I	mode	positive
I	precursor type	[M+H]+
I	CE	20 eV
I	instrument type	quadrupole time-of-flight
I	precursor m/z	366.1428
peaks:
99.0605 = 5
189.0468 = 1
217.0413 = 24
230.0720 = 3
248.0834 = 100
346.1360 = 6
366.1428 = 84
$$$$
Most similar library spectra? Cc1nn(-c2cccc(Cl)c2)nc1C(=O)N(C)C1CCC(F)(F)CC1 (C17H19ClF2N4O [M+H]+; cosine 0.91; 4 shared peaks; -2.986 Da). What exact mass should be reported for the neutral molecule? 365.1351. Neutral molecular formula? C18H18F3N3O2. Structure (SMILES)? N(C)(C(=O)c1ccc(=O)n(-c2ccccc2F)n1)C1CCC(F)(F)CC1.
